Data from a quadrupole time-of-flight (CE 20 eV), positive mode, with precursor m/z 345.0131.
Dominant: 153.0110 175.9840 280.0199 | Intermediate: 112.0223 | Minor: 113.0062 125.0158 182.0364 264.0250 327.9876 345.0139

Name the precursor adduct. [M+H]+. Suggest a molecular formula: C13H13ClN2O3S2. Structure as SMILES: N(Cc1ccc(S(N)(=O)=O)s1)C(=O)c1cccc(Cl)c1C.
